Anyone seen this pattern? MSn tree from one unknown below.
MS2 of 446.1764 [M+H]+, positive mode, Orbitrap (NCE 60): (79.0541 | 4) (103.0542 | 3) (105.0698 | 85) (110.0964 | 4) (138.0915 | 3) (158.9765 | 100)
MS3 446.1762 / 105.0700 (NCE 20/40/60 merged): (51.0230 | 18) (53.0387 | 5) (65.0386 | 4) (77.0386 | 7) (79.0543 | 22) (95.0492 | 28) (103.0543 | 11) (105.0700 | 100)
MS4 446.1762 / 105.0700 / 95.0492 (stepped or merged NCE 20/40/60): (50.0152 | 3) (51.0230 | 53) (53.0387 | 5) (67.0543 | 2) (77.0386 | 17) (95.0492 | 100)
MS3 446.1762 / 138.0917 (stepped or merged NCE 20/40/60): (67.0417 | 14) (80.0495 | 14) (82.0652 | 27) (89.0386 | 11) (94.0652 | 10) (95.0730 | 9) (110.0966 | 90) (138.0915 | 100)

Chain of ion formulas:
C24H30Cl2N3O+, minus C16H21Cl2N3O gives C8H9+
C24H30Cl2N3O+, minus C16H18Cl2N2 gives C8H12NO+
Formula:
C24H29Cl2N3O
Give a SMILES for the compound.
C(c1ccc(Cl)c(Cl)c1)N1CCC2(CCCN(C(=O)NCc3ccc(C)cc3)C2)C1
